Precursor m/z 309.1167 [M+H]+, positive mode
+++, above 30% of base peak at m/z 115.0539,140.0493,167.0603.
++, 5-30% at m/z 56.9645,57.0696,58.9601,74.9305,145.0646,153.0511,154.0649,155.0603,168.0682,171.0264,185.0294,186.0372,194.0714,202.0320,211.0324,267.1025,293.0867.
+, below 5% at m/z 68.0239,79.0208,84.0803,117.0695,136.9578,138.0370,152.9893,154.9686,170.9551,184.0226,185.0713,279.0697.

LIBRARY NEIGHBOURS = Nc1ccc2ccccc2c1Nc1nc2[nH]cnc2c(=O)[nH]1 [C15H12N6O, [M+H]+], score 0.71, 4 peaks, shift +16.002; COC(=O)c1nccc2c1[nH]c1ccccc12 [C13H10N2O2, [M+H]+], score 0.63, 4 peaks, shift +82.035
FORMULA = C17H16N4S
PRECURSOR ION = C17H17N4S+
FRAGMENTS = 293.0867 C16H13N4S+; 279.0697 C15H11N4S+; 57.0696 C4H9+
DIAGNOSTIC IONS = 57.0696 = butyl cation
SMILES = CC(C)(C)c1nnc2sc(-c3cccc4ccccc34)nn12
INSTRUMENT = Orbitrap ID-X
COLLISION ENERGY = NCE 60
